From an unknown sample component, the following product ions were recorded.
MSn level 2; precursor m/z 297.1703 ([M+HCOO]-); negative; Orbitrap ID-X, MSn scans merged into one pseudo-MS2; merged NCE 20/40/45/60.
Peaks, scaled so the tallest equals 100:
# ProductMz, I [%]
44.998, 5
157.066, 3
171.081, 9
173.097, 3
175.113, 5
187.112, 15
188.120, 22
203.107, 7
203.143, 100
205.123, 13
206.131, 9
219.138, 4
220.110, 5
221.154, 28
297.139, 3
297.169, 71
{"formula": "C15H24O3", "smiles": "CC1=CC(=O)C2C(C)(C)CC(O)CC2(C)C1CO", "name": "2alpha,11-dihydroxy-6-oxodrim-7-ene"}
